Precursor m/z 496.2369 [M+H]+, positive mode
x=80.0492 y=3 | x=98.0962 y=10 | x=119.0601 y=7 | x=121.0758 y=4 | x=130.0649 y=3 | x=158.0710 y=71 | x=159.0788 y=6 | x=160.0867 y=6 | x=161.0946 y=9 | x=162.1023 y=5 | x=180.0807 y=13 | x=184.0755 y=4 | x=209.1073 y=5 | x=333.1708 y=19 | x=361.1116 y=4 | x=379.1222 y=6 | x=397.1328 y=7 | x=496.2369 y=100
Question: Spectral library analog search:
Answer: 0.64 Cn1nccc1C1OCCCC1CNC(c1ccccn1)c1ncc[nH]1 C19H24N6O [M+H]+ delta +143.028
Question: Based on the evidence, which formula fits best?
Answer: C26H33N5O3S
Question: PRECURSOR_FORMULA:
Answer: C26H34N5O3S+
Question: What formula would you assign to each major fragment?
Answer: 397.1328 C20H21N4O3S+, 379.1222 C20H19N4O2S+, 333.1708 C20H21N4O+, 161.0946 C9H11N3+, 160.0867 C9H10N3+, 158.0710 C9H8N3+, 119.0601 C7H7N2+, 98.0962 C6H12N+
Question: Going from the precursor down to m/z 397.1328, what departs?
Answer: C6H13N
Question: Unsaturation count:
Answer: 13
Question: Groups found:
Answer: amide; sulfonamide; benzene ring; pyridine; indole; piperidine; piperazine
Question: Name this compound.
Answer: 3-{5-[(4-METHYLPIPERIDIN-1-YL)SULFONYL]-1H-INDOL-1-YL}-1-[4-(PYRIDIN-2-YL)PIPERAZIN-1-YL]PROPAN-1-ONE
Question: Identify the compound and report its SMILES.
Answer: CC1CCN(S(=O)(=O)c2ccc3c(ccn3CCC(=O)N3CCN(c4ccccn4)CC3)c2)CC1
Question: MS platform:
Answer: Orbitrap ID-X
Question: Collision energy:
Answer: merged NCE 20/45/60
